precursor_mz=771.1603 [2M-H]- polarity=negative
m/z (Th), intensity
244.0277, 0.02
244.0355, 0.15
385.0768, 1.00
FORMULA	C18H15FN4O3S
RDBE	13
INSTRUMENT	Bruker timsTOF Pro 2
COLLISION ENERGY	40 eV
CCS	255.3
